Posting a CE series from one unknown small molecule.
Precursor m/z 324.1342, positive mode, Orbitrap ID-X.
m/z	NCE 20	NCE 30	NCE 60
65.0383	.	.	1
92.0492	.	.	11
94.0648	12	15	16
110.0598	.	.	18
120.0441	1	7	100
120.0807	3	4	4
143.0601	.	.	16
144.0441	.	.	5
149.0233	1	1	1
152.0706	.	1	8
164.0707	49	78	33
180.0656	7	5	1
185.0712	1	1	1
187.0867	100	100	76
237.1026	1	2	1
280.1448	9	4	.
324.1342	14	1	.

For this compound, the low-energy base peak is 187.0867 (C11H11N2O+) and the high-energy base peak is 120.0441 (C7H6NO+).
Adduct	[M+H]+
Fragments	187.0867 C11H11N2O+, 164.0707 C9H10NO2+, 143.0601 C9H7N2+, 120.0441 C7H6NO+, 110.0598 C6H8NO+, 94.0648 C6H8N+, 92.0492 C6H6N+
Formula	C18H17N3O3
Smiles	Cc1ccc(C(=O)OCCn2c(C)nc3ccccc3c2=O)cn1
